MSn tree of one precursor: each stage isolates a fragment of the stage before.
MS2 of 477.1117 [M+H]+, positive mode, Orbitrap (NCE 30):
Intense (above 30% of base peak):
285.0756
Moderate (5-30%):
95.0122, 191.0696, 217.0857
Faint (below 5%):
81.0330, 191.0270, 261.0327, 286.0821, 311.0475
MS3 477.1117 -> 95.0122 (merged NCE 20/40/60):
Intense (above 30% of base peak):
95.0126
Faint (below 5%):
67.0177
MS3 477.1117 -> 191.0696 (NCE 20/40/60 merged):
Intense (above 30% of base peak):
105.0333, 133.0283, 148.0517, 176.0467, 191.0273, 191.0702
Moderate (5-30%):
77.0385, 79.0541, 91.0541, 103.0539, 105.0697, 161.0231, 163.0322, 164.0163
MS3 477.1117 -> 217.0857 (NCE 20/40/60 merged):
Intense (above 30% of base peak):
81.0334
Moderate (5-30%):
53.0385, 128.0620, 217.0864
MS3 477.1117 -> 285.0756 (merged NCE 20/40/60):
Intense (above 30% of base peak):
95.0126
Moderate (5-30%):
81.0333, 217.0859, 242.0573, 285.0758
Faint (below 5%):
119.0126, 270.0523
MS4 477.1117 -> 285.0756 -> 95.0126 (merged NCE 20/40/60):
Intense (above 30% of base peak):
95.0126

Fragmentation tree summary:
C25H21N2O6S+ -(C20H18N2O4S)-> C5H3O2+
C25H21N2O6S+ -(C14H10N2O3S)-> C11H11O3+
C25H21N2O6S+ -(C9H8N2OS)-> C16H13O5+ -(C11H10O3)-> C5H3O2+
FORMULA: C25H20N2O6S
SMILES: COc1ccc(OC)c(C2C(C(=O)c3ccco3)=C(O)C(=O)N2c2nc3ccc(C)cc3s2)c1
